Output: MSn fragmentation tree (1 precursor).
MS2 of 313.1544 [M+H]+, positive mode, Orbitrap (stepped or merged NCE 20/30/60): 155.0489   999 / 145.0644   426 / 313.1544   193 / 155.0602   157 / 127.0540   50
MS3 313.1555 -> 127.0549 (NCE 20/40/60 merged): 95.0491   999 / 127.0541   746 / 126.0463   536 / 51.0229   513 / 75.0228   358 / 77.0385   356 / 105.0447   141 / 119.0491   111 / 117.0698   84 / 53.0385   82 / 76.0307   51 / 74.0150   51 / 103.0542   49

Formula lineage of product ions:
C18H21N2O3+ -(C8H14N2O3)-> C10H7+
FORMULA	C18H20N2O3
SMILES	O=C(O)CCN1CCN(C(=O)c2cccc3ccccc23)CC1
